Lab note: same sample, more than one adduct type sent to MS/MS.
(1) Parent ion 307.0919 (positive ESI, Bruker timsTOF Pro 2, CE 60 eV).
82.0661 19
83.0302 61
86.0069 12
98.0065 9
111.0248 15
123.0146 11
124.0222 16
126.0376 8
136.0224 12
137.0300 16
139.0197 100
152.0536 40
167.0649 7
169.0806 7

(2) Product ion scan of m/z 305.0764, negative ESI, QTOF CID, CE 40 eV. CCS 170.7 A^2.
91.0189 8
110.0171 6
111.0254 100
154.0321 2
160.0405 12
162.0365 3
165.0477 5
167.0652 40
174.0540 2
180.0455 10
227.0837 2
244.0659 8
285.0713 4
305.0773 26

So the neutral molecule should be 306.0846 from 307.0919 as [M+H]+; 306.0837 from 305.0764 as [M-H]-.
What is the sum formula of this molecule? C15H15FN2O2S
Major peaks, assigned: from the [M+H]+ precursor, 139.0197 C7H4FO2+, 126.0376 C6H8NS+, 111.0248 C6H4FO+, 83.0302 C5H4F+, 82.0661 C5H8N+
Candidate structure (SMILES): c1(C2CCN(C(=O)c3c(O)cccc3F)CC2)nccs1
